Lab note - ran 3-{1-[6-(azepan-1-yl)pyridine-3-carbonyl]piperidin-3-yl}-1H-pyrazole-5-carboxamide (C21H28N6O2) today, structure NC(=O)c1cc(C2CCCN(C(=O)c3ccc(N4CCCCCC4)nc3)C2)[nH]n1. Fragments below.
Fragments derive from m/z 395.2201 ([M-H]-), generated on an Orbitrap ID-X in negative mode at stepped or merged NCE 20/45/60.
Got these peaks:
Strong (> 30 %): 41.9981 [CNO-], 395.2202 [C21H27N6O2-] | Medium (5–30 %): 144.0453 [C9H6NO-], 352.2133 [C20H26N5O-]
